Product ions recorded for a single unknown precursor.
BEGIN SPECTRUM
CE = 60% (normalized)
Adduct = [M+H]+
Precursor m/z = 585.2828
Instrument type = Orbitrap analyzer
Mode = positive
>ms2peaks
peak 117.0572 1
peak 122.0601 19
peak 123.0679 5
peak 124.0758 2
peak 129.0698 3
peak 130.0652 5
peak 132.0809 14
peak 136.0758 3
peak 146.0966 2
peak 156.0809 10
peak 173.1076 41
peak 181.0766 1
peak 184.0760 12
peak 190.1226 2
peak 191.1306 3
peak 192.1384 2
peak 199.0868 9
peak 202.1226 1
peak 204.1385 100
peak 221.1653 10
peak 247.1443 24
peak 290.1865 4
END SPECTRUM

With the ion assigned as [M+H]+, the free molecule has mass 585.2828 - 1.0073 = 584.2755.
5 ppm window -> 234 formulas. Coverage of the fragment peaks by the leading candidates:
C25H42ClN8O4P 0.0 ppm, 100%
C26H42Cl2N8O3 -0.3 ppm, 100%
C29H37FN6O6 -0.6 ppm, 100%
C32H36N6O5 +1.4 ppm, 100%
Fragment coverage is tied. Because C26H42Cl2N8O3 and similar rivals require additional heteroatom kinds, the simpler C32H36N6O5 is chosen (+1.4 ppm; RDBE 18).
Interpreting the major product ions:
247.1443 C14H19N2O2+, loss of C18H18N4O3
221.1653 C13H21N2O+, loss of C19H16N4O4
204.1385 C13H18NO+, loss of C19H19N5O4
199.0868 C12H11N2O+, loss of C20H26N4O4
184.0760 C12H10NO+, loss of C20H27N5O4
173.1076 C11H13N2+, loss of C21H24N4O5
156.0809 C11H10N+, loss of C21H27N5O5
132.0809 C9H10N+, loss of C23H27N5O5
122.0601 C7H8NO+, loss of C25H29N5O4
So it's COc1ccc(C2(CNC(=O)C(C)(Cc3c[nH]c4ccccc34)NC(=O)Nc3ccc([N+](=O)[O-])cc3)CCCCC2)nc1, which fits C32H36N6O5.
